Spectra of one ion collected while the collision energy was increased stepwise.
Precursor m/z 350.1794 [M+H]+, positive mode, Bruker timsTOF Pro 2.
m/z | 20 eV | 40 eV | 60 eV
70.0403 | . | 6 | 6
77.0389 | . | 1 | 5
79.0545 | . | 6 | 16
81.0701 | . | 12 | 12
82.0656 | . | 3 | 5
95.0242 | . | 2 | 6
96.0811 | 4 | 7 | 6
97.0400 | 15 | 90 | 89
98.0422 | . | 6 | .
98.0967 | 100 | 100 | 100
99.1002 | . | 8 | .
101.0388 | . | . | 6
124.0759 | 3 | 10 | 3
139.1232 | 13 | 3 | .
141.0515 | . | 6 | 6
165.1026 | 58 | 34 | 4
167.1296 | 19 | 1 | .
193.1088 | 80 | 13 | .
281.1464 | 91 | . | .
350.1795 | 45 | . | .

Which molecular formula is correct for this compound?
C17H21F2N5O
Translate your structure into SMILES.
O=C(NCCc1ccc(F)c(F)c1)N1CCC(Cn2ccnn2)CC1
